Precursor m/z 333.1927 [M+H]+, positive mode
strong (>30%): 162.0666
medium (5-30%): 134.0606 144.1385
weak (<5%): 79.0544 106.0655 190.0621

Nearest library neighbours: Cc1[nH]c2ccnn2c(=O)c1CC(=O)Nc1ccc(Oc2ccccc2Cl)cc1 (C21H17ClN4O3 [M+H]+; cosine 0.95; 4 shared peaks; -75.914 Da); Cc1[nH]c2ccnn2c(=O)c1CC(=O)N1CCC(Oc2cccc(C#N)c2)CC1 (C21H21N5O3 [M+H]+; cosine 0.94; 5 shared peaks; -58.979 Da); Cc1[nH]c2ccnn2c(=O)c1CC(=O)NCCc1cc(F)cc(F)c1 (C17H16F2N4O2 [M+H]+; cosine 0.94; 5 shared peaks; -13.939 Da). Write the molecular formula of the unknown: C17H24N4O3. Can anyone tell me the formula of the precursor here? C17H25N4O3+. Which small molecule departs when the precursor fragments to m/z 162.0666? C9H17NO2. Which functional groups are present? amide, morpholine, pyrazole, pyrimidine. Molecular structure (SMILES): Cc1[nH]c2ccnn2c(=O)c1CC(=O)N1CCOCC1CC(C)C. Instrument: Bruker timsTOF Pro 2. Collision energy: 40 eV. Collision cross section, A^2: 181.9.
